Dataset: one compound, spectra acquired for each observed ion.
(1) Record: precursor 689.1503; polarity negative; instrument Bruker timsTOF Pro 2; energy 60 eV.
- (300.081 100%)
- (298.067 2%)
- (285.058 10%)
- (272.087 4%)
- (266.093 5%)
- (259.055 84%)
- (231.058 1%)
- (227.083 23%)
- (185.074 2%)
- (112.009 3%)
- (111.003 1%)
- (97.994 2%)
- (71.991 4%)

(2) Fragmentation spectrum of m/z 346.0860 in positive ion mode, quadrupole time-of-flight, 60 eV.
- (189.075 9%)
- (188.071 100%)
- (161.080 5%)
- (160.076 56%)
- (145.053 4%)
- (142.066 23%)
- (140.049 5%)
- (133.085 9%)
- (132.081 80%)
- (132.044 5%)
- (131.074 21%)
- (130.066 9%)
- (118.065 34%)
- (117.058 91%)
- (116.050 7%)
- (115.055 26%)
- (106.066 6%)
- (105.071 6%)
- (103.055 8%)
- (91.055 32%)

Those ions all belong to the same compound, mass 345.0788 from 689.1503 as [2M-H]-, 345.0787 from 346.0860 as [M+H]+.
- Formula: C16H15N3O4S
- Main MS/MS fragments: from the [M+H]+ precursor, 188.071 C11H10NO2+; 160.076 C10H10NO+; 132.081 C9H10N+; 118.065 C8H8N+; 117.058 C8H7N+
- Inferred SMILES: CN1C(=O)CCc2cc(C(=O)NCc3nc(C(=O)O)cs3)ccc21
